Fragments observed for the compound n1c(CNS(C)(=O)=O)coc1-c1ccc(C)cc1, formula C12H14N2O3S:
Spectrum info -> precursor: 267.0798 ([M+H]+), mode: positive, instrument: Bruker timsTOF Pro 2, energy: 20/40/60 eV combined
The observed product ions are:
91.055;317 | 115.055;539 | 117.070;1000 | 144.081;297 | 172.076;602 | 267.080;114
